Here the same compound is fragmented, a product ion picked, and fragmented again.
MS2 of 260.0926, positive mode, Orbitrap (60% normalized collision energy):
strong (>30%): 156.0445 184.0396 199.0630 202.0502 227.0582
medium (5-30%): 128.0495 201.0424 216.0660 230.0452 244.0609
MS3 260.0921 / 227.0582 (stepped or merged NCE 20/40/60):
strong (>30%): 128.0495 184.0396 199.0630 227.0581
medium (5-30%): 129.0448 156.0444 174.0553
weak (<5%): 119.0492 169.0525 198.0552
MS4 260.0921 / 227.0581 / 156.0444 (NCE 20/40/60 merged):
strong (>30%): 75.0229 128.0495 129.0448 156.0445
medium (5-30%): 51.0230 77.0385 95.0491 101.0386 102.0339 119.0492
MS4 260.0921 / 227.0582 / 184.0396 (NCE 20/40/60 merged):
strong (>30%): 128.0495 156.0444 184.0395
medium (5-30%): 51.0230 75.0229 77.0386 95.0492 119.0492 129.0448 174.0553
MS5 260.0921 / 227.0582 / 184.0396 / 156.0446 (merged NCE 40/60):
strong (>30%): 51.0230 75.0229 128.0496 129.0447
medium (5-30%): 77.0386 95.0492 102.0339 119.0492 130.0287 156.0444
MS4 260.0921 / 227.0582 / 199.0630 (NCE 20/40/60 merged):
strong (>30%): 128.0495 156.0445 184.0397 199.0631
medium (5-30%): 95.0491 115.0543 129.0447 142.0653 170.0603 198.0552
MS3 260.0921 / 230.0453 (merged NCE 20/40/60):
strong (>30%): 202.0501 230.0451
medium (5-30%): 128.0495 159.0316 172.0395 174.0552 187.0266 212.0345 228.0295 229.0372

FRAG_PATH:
C14H14NO4+, minus CH5O gives C13H9NO3+, minus C2H3O gives C11H6NO2+, minus CO gives C10H6NO+
C14H14NO4+, minus CH5O gives C13H9NO3+, minus CO gives C12H9NO2+
C14H14NO4+, minus C2H6 gives C12H8NO4+
adduct: [M+H]+
formula: C14H13NO4
smiles: COc1ccc2c(OC)c3ccoc3nc2c1OC
name: Skimmianine
main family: Rutaceae
